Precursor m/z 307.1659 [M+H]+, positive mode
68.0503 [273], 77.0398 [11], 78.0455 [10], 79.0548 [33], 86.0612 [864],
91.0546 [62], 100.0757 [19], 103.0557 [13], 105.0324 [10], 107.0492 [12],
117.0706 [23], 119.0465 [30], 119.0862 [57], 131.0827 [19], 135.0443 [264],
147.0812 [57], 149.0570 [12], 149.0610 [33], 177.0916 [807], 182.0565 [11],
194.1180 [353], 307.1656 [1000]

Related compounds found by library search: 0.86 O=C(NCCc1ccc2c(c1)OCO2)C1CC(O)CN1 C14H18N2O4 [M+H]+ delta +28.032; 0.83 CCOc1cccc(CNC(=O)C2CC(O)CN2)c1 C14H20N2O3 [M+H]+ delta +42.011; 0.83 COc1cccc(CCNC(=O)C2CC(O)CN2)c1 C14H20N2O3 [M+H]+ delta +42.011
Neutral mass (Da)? 306.1580
From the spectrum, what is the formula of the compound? C16H22N2O4
Which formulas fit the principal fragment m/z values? 194.1180 C11H16NO2+, 177.0916 C11H13O2+, 86.0612 C4H8NO+
Double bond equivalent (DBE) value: 7
Identify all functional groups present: amide, alcohol, secondary amine, benzene ring, pyrrolidine
Which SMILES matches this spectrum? c12cc(C(C)(C)CNC(=O)C3CC(O)CN3)ccc1OCO2
Which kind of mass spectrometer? Bruker timsTOF Pro 2
Which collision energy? 20/40/60 eV combined
Collision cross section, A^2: 243.8
